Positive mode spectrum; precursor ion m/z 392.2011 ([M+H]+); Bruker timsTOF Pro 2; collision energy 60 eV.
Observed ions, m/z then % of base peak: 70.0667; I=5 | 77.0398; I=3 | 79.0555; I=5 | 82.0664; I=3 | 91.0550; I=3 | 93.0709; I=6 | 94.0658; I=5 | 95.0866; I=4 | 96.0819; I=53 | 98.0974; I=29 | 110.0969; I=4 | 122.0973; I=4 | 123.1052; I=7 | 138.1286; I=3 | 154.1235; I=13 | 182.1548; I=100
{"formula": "C20H29N3O3S", "smiles": "NC(=O)CSc1ccccc1NC(=O)CN1CCC(C2CCCOC2)CC1"}
